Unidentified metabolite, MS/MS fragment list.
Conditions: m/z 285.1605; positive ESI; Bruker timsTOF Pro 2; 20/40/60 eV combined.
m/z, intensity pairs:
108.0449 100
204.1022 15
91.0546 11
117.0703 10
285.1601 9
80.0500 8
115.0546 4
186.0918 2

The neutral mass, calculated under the [M+H]+ assumption, is 285.1605 - 1.0073 = 284.1532 Da.
22 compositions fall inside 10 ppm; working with C17H20N2O2 (+2.6 ppm; RDBE 9).
Which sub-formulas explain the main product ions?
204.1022 C12H14NO2+, loss of C5H7N
117.0703 C9H9+, loss of C8H12N2O2
108.0449 C6H6NO+, loss of C11H15NO
91.0546 C7H7+, loss of C10H14N2O2; benzyl/tropylium
80.0500 C5H6N+, loss of C12H15NO2
For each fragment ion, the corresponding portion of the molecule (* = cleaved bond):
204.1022 *C(=O)N1CCOCC1Cc1ccccc1
117.0703 *CC(*)Cc1ccccc1
108.0449 *C(=O)c1cccn1C
91.0546 *Cc1ccccc1
Correct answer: n1(C)cccc1C(=O)N1CCOCC1Cc1ccccc1 with formula C17H20N2O2
